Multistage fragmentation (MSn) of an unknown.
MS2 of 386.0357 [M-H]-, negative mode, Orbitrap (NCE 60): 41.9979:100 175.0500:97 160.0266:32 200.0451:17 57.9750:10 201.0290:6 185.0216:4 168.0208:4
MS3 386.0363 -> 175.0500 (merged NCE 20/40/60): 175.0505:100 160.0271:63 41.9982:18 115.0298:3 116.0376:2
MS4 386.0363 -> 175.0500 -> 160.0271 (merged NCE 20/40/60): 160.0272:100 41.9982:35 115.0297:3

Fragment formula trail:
C18H13ClN3O3S- -(C9H6ClNOS)-> C9H7N2O2- -(CH3)-> C8H4N2O2-
- Write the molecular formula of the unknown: C18H14ClN3O3S
- Enter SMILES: Cc1ccc(C(=O)NC(=S)Nc2ccc3c(c2)C(=O)N(C)C3=O)cc1Cl
